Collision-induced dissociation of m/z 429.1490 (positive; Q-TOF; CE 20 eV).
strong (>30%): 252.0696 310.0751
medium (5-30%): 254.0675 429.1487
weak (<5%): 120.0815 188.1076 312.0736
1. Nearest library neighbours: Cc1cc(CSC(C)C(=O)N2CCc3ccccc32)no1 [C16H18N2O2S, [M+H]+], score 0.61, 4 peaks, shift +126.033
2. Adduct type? [M+H]+
3. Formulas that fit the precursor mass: C22H24N2O5S (+2.6 ppm), C20H27ClFN2O3P (-3.4 ppm), C28H17FN4 (-4.7 ppm), C18H18ClFN10 (+6.7 ppm), C15H27F2N4O4PS (-9.7 ppm); 227 CHNOPSFCl formulas within 10 ppm
4. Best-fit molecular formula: C22H24N2O5S
5. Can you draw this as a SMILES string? O=C(OCC(=O)N1CCc2ccccc21)c1ccc(S(=O)(=O)N2CCCCC2)cc1
